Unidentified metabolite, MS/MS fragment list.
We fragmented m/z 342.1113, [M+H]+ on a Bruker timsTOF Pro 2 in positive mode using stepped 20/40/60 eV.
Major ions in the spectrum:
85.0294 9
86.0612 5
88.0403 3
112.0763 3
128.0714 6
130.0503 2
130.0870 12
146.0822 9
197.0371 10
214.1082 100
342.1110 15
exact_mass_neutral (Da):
341.1030
State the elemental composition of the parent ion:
C16H21ClNO5+
Note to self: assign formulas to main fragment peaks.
214.1082 C10H16NO4+; 197.0371 C10H10ClO2+; 130.0870 C6H12NO2+
Deduce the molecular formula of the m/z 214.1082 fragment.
C10H16NO4+
What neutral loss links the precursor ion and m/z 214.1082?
C6H5ClO
State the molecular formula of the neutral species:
C16H20ClNO5
What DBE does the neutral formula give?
7
What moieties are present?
carboxylic acid; amide; benzene ring; morpholine; aryl chloride
What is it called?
2-{4-[4-(2-chlorophenoxy)butanoyl]morpholin-2-yl}acetic acid
Which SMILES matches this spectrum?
O=C(O)CC1CN(C(=O)CCCOc2ccccc2Cl)CCO1
